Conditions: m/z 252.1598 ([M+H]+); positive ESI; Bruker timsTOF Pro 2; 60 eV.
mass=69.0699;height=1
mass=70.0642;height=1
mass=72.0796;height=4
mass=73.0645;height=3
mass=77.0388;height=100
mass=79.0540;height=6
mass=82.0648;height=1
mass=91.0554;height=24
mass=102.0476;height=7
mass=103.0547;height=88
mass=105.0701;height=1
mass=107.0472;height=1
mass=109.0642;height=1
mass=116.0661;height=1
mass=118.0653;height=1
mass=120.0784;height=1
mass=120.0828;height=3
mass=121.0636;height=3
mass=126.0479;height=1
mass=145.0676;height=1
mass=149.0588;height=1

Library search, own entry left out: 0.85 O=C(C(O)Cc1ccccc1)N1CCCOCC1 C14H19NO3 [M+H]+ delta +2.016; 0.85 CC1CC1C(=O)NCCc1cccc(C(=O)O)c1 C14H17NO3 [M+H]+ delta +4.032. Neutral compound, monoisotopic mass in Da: 251.1521. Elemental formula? C14H21NO3. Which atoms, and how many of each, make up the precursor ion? C14H22NO3+. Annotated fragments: 103.0547 C8H7+; 102.0476 C8H6+; 91.0554 C7H7+; 79.0540 C6H7+; 77.0388 C6H5+. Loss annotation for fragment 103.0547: C6H15NO3. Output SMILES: CC(C)C(O)CC(=O)NC(CO)c1ccccc1.
